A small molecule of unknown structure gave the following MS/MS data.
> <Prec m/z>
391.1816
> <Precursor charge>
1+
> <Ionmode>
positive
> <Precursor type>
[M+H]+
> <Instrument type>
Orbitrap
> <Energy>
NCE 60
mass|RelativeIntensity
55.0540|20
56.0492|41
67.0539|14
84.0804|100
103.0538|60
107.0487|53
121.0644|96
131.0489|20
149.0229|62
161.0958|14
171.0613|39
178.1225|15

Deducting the [M+H]+ adduct from the precursor gives 391.1816 - 1.0073 = 390.1743 Da.
We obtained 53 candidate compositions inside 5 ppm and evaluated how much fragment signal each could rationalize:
C17H31N2O4PS +0.3 ppm, 93%
C15H25F2N6O2P -0.4 ppm, 88%
C16H27FN4O4S +1.6 ppm, 90%
C21H24F2N2O3 -3.0 ppm, 97%
C21H24F2N2O3 accounts for the largest share of fragment intensity and is selected (-3.0 ppm, RDBE 10).
Explaining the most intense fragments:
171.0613 C9H9F2O+, loss of C12H16N2O2
131.0489 C9H7O+, loss of C12H18F2N2O2
121.0644 C8H9O+, loss of C13H16F2N2O2
107.0487 C7H7O+, loss of C14H18F2N2O2
103.0538 C8H7+, loss of C13H18F2N2O3
84.0804 C5H10N+, loss of C16H15F2NO3; tetrahydropyridinium (piperidine type)
56.0492 C3H6N+, loss of C18H19F2NO3
Bond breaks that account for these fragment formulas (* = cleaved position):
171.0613 *C(C)c1cccc(OC(F)F)c1
107.0487 *C(*)c1ccc(O)cc1
103.0538 *c1cccc(C(*)C)c1
84.0804 *C1CCN(*)CC1
Final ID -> c1(C(C)NC(=O)N2CCC(c3ccc(O)cc3)CC2)cccc(OC(F)F)c1 | C21H24F2N2O3
This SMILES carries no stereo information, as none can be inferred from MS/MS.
